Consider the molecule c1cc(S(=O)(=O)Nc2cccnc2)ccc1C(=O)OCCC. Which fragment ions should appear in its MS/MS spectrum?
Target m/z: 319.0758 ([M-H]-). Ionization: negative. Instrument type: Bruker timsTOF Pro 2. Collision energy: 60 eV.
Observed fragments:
90.035;0.10 / 91.031;0.41 = C5H3N2- / 92.027;0.20 = C6H4O- / 92.039;0.20 = C5H4N2- / 92.049;0.03 / 93.046;0.78 = C5H5N2- / 116.051;0.02 / 141.057;0.04 / 142.066;0.06 / 167.062;1.00 / 168.069;0.71 / 169.077;0.32 / 232.031;0.03 = C11H8N2O2S-
